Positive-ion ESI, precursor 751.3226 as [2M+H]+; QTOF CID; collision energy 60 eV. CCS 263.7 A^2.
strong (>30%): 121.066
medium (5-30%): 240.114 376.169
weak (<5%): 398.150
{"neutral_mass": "375.1583", "formula": "C22H21N3O3", "fragments": "240.114 C14H14N3O+, 121.066 C8H9O+", "smiles": "C1(NC(=O)c2nccc3ccccc23)CCN(Cc2ccc(OC)cc2)C1=O", "name": "N-{1-[(4-methoxyphenyl)methyl]-2-oxopyrrolidin-3-yl}isoquinoline-1-carboxamide"}
